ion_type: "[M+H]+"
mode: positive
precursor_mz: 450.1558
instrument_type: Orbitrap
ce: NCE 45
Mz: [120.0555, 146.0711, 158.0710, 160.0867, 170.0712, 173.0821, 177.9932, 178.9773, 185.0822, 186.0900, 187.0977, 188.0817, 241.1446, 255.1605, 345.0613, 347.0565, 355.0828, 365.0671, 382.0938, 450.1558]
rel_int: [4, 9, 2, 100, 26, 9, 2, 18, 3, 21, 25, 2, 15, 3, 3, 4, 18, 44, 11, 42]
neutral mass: 449.1497
precursor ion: C21H23F3N5OS+
fragments: 187.0977 C10H11N4+; 170.0712 C10H8N3+; 160.0867 C9H10N3+
formula: C21H22F3N5OS
rdbe: 12
groups: amide, aniline nitrogen, pyridine, pyrrolidine, thiophene, trifluoromethyl
smiles: FC(F)(F)c1ccc(C(=O)N2CCC3(C2)Nc2cccnc2N=C3NC2CCCC2)s1
